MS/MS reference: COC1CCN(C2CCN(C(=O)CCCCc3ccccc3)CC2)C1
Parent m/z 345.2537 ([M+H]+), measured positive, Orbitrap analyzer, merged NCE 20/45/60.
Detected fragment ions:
**intense** 84.0805 [C5H10N+], 345.2532 [C21H33N2O2+]
**moderate** 55.0540 [C4H7+], 56.0493 [C3H6N+], 70.0648 [C4H8N+], 91.0539 [C7H7+], 102.0911 [C5H12NO+], 110.0962 [C7H12N+], 114.0911 [C6H12NO+], 117.0696 [C9H9+], 161.0961 [C11H13O+]
**faint** 185.1648 [C10H21N2O+]
